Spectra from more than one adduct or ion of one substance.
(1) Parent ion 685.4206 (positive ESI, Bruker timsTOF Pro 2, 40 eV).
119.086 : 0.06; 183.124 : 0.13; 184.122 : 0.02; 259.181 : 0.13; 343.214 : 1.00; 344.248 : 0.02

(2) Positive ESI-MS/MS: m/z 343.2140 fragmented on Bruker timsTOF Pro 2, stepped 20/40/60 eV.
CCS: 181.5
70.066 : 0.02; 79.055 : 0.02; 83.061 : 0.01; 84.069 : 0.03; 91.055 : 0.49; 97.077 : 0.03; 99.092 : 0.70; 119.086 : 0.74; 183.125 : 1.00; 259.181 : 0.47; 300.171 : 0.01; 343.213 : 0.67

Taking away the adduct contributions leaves 342.2067 from 685.4206 as [2M+H]+; 342.2067 from 343.2140 as [M+H]+.
Question: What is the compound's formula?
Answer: C19H26N4O2
Question: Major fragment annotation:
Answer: from the [2M+H]+ precursor, 343.214 C19H27N4O2+, 259.181 C16H23N2O+, 183.124 C8H15N4O+, 119.086 C9H11+
Question: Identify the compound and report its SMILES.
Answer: Cc1nc(CN2CCN(C(=O)CC(C)(C)c3ccccc3)CC2)no1
